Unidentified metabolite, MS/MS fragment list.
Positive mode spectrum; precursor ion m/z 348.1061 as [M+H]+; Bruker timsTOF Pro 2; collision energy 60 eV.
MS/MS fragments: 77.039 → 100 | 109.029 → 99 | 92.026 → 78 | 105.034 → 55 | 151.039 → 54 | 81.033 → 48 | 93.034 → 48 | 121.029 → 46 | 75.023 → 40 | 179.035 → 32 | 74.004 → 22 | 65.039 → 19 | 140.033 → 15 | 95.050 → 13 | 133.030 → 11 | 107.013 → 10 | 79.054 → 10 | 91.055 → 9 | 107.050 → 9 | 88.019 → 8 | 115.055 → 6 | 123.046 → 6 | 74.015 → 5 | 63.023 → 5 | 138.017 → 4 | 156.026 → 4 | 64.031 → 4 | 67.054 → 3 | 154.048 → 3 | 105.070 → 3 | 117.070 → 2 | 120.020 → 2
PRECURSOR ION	C15H17F3NO5+
FRAGMENTS	151.039 C8H7O3+; 121.029 C7H5O2+; 109.029 C6H5O2+; 105.034 C7H5O+; 93.034 C6H5O+; 92.026 C6H4O+; 81.033 C5H5O+; 77.039 C6H5+
FORMULA	C15H16F3NO5
GROUPS	carboxylic acid, amide, benzene ring, morpholine, trifluoromethyl
SMILES	c1(OCC(=O)O)cccc(C(=O)N2CC(C)OC(C(F)(F)F)C2)c1
